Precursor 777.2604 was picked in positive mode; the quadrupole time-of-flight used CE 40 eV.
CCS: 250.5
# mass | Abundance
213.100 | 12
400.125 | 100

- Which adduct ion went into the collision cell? [2M+Na]+
- Calc. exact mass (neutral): 377.1351
- Molecular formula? C19H18F3N3O2
- Write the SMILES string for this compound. CC(=O)Nc1cccc2c1CCN(C(=O)Nc1ccc(C(F)(F)F)cc1)C2
- Identified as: 5-acetamido-N-[4-(trifluoromethyl)phenyl]-1,2,3,4-tetrahydroisoquinoline-2-carboxamide
